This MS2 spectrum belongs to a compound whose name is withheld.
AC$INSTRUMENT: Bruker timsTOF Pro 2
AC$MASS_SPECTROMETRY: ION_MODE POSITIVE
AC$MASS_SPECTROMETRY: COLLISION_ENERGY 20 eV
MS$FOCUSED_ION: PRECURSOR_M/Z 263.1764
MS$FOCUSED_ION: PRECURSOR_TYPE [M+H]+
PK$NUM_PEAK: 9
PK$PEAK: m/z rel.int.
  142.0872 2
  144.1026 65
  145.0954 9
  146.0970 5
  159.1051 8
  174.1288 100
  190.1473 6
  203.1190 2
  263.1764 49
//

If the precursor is [M+H]+, then M = 263.1764 - 1.0073 = 262.1691 Da.
Searched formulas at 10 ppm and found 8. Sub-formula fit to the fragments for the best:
C12H23FN2O3 -0.6 ppm, 34%
C15H22N2O2 +3.8 ppm, 95%
C8H19FN8O +9.7 ppm, 66%
Peak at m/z 144.1026: consistent with C7H14NO2+ from C15H22N2O2, impossible for C8H19FN8O.
Consensus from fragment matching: C15H22N2O2 (+3.8 ppm error, RDBE 6).
Assigned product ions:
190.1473 C12H18N2+, loss of C3H5O2
174.1288 C12H16N+, loss of C3H7NO2
159.1051 C11H13N+, loss of C4H10NO2
146.0970 C10H12N+, loss of C5H11NO2
144.1026 C7H14NO2+, loss of C8H9N
Give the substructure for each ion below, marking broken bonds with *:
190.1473 *N1Cc2ccccc2N(C)CC1CC
174.1288 *Cc1ccccc1N(C)CC(*)CC
159.1051 *c1ccccc1N(C)CC(*)CC
Conclusion: 1-(3-ethyl-1-methyl-2,3,4,5-tetrahydro-1H-1,4-benzodiazepin-4-yl)-2-methoxyethan-1-one, C15H22N2O2, c1ccc2c(c1)N(C)CC(CC)N(C(=O)COC)C2.
